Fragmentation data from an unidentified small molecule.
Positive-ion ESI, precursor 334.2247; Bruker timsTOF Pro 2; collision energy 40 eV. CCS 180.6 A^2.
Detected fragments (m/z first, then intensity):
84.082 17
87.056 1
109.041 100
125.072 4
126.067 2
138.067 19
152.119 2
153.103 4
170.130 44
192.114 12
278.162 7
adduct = [M+H]+
formula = C17H27N5O2
smiles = Cc1cc(C(=O)N2CCC(N3CCNC3=O)CC2)nn1C(C)(C)C
